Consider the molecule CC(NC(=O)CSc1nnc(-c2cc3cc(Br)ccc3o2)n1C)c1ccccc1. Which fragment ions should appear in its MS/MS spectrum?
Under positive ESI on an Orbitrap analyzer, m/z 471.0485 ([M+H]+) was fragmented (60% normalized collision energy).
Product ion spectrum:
strong (>30%): 235.970 105.070 [C8H9+]
medium (5-30%): 309.964 [C11H9BrN3OS+] 307.949 [C11H7BrN3OS+] 248.965 232.034 222.939 220.947 195.068 170.048 103.054 [C8H7+] 79.054 [C6H7+]
weak (<5%): 276.961 260.028 101.107
